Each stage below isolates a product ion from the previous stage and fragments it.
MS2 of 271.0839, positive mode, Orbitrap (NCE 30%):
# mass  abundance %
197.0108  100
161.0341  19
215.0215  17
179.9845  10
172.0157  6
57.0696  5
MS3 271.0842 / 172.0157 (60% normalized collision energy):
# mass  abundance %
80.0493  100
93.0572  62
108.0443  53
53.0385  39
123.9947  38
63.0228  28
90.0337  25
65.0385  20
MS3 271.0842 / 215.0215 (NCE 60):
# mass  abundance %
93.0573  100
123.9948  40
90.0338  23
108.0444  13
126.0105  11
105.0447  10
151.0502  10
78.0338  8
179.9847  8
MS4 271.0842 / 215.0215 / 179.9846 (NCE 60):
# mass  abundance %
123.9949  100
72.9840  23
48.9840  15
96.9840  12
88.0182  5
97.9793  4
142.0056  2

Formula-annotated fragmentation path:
C12H16ClN2O3+, minus C5H9NO gives C7H7ClNO2+
C12H16ClN2O3+, minus C4H8 gives C8H8ClN2O3+, minus H5NO gives C8H3ClNO2+
1. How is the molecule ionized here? [M+H]+
2. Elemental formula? C12H15ClN2O3
3. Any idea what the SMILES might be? CC(C)(C)NC(=O)Nc1cc(C(=O)O)ccc1Cl
4. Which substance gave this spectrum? 3-[(tert-butylcarbamoyl)amino]-4-chlorobenzoic acid
